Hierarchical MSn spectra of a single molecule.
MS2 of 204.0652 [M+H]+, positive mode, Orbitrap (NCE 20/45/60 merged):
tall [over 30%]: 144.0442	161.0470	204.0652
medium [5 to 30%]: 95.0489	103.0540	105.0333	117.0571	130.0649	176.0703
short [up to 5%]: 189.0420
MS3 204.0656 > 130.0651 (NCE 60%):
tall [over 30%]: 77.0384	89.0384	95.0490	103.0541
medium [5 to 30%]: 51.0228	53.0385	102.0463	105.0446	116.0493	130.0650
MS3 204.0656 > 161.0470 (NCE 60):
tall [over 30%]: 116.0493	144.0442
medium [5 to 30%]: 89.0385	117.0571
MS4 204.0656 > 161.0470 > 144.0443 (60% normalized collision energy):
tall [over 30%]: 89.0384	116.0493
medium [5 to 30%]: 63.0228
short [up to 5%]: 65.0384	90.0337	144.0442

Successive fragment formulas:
C11H10NO3+ -(C2H2O3)-> C9H8N+
C11H10NO3+ -(C2H3O)-> C9H7NO2+ -(HO)-> C9H6NO+
formula	C11H9NO3
smiles	O=C(O)Cc1cc(-c2ccccc2)on1
